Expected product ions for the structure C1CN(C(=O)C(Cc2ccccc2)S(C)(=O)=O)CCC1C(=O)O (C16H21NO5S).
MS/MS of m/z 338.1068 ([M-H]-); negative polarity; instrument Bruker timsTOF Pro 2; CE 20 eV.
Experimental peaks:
over 30%	338.108 [C16H20NO5S-],128.071 [C6H10NO2-]
5 to 30%	258.115 [C15H16NO3-],78.987 [CH3O2S-]
Ion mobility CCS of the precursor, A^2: 180.2
